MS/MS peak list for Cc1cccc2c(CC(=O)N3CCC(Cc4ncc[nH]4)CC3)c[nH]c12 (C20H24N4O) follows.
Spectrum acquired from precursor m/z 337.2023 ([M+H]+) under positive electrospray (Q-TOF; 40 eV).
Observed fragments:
strong (>30%): 144.082 149.108 166.135
medium (5-30%): 172.077
CCS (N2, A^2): 174.5
